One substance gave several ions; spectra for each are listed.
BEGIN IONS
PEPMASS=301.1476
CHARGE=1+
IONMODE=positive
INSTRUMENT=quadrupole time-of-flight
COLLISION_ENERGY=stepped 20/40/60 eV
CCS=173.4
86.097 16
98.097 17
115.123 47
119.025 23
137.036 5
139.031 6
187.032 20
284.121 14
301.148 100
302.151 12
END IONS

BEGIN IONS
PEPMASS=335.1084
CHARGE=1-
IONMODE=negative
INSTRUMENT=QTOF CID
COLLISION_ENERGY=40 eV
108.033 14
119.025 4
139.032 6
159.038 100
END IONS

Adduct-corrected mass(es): 300.1403 from 301.1476 as [M+H]+, 300.1390 from 335.1084 as [M+Cl]-.
Formula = C13H18F2N4O2
Fragments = from the [M+H]+ precursor, 187.032 C7H5F2N2O2+; 119.025 C6H3N2O+; 115.123 C6H15N2+; 98.097 C6H12N+; 86.097 C5H12N+
Smiles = CC1(C)NCCC1NC(=O)Nc1ccc(OC(F)F)nc1
